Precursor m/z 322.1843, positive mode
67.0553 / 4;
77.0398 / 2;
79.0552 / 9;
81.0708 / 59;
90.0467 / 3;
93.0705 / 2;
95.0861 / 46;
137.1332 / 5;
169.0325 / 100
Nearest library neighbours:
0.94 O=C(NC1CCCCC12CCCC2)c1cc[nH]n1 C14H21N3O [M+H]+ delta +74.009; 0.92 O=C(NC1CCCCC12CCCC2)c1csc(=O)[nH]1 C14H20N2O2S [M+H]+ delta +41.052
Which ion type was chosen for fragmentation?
[M+H]+
Assigned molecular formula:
C18H27NO2S
Proposed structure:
CS(=O)(=O)c1cccc(CNC2CCCC23CCCCC3)c1
Which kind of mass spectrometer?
Bruker timsTOF Pro 2
Which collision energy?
40 eV
CCS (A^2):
180.8
